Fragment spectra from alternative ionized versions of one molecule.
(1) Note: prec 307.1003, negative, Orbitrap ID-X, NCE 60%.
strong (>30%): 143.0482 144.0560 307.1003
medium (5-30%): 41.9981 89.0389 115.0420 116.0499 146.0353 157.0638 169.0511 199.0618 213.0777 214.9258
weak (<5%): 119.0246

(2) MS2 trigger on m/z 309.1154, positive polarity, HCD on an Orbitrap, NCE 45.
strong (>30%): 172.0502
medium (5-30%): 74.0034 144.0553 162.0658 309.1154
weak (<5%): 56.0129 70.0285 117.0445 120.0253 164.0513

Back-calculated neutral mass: 308.1076 from 307.1003 as [M-H]-; 308.1081 from 309.1154 as [M+H]+.
FORMULA: C14H14F2N4O2
FRAGMENTS: from the [M-H]- precursor, 199.0618 C10H7N4O-; 144.0560 C8H6N3-; 143.0482 C8H5N3-; 116.0499 C8H6N-; 41.9981 CNO-
SMILES: O=C(c1ccc(-c2ncn[nH]2)cc1)N1CCOC(C(F)F)C1
